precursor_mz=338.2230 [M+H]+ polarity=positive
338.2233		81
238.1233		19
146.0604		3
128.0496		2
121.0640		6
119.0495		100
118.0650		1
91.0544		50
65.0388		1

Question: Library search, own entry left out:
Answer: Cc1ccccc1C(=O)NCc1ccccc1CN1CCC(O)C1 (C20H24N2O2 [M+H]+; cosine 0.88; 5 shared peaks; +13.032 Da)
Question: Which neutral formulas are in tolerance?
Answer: C21H27N3O (+0.9 ppm), C17H33ClFNO2 (-7.9 ppm), C14H32N3O4P (+7.9 ppm); 18 CHNOPSFCl formulas within 10 ppm
Question: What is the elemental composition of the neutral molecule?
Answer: C21H27N3O
Question: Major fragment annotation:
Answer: 238.1233 C16H16NO+, 146.0604 C9H8NO+, 121.0640 C8H9O+, 119.0495 C8H7O+, 91.0544 C7H7+
Question: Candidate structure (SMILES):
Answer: Cc1cccc(C(=O)Nc2ccc(CCN3CCN(C)CC3)cc2)c1
Question: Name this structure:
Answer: 3-methyl-N-{4-[2-(4-methylpiperazin-1-yl)ethyl]phenyl}benzamide
Question: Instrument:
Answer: Bruker timsTOF Pro 2
Question: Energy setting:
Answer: 20/40/60 eV combined
Question: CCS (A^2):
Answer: 186.0
